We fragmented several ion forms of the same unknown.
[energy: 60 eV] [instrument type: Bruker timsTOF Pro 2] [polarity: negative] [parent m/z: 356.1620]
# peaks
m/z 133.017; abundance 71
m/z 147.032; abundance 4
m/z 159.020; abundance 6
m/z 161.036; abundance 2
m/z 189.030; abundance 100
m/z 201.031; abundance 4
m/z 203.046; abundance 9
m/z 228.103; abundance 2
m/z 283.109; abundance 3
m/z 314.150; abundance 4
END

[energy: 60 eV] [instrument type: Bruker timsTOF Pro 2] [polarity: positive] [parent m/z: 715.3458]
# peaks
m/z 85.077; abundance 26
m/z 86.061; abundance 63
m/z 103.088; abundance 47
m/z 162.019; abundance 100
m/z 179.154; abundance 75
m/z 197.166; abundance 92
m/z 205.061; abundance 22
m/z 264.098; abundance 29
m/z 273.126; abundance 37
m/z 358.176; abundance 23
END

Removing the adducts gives 357.1693 from 356.1620 as [M-H]-, 357.1693 from 715.3458 as [2M+H]+.
FORMULA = C19H23N3O4
FRAGMENTS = from the [2M+H]+ precursor, 264.098 C12H14N3O4+, 197.166 C11H21N2O+, 179.154 C11H19N2+, 162.019 C8H4NO3+, 86.061 C4H8NO+
SMILES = c1cc(C(=O)N2CCN(C(C)=O)C3(CCCCC3)C2)cc2[nH]c(=O)oc12
